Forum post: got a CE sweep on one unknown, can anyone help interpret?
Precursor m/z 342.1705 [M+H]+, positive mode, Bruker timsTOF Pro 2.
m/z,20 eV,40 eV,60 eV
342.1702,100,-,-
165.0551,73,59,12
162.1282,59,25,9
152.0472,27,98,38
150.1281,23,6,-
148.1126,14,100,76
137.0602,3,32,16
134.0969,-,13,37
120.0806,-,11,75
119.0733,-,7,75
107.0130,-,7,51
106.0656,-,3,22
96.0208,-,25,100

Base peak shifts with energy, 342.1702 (C20H24NO4+) first, then 96.0208 (C5H4O2+) at the top of the ramp.
Q: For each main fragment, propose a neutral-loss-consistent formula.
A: 165.0551 C9H9O3+, 162.1282 C11H16N+, 152.0472 C8H8O3+, 150.1281 C10H16N+, 148.1126 C10H14N+, 137.0602 C8H9O2+, 134.0969 C9H12N+, 120.0806 C8H10N+
Q: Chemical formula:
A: C20H23NO4
Q: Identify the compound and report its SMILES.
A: CCc1cccc(CC)c1NC(=O)COc1ccc2c(c1)OCCO2
Q: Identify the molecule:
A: N-(2,6-diethylphenyl)-2-(2,3-dihydro-1,4-benzodioxin-6-yloxy)acetamide
